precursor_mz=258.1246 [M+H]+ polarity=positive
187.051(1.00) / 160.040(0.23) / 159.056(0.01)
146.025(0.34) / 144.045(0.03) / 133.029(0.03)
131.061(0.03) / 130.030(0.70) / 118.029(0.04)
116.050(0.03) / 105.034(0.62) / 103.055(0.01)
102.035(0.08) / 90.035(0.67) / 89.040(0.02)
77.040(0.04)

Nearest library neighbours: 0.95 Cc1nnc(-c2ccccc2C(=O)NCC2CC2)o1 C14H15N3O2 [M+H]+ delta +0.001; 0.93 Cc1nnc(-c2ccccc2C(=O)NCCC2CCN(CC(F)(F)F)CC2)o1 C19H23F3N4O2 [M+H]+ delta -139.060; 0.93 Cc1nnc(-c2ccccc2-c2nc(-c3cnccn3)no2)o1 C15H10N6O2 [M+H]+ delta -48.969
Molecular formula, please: C14H15N3O2
Which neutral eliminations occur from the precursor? C4H9N (pyrrolidine) to 187.051
Structural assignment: Cc1nnc(-c2ccccc2C(=O)N2CCCC2)o1
Which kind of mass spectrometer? Bruker timsTOF Pro 2
CE: 40 eV
Collision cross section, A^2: 156.0
